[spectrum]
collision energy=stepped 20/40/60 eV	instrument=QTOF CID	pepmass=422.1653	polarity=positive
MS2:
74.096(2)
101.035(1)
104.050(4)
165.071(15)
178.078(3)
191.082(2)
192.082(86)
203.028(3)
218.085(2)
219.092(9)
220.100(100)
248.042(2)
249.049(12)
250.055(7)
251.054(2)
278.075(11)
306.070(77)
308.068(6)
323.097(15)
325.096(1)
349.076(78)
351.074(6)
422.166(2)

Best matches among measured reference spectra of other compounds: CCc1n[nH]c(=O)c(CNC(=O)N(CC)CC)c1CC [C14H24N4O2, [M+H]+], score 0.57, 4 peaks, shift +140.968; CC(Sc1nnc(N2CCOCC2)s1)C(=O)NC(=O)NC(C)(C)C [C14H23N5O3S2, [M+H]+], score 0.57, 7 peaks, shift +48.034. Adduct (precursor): [M+H]+. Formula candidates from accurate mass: C14H25ClFN9OS (+1.2 ppm), C22H23N5O2S (+1.8 ppm), C21H28ClN3O2S (-2.5 ppm), C17H26F6NO2P (-6.0 ppm), C22H20FN5O3 (+7.1 ppm); 157 CHNOPSFCl formulas within 10 ppm. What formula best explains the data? C22H23N5O2S. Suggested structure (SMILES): C(=O)(NC(=O)CSc1nnc(-c2ccccc2)c(-c2ccccc2)n1)NC(C)(C)C.
